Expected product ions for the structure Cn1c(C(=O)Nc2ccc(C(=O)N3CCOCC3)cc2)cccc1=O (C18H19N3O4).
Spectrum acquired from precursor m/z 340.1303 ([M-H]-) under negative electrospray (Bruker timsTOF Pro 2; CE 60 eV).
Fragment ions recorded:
78.035 -- 6 = C5H4N- | 80.027 -- 20 | 80.051 -- 5 = C5H6N- | 81.035 -- 15 = C5H5O- | 92.014 -- 5 = C5H2NO- | 93.022 -- 11 = C5H3NO- | 108.046 -- 100 = C6H6NO- | 118.030 -- 4 = C7H4NO-
CCS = 190.4
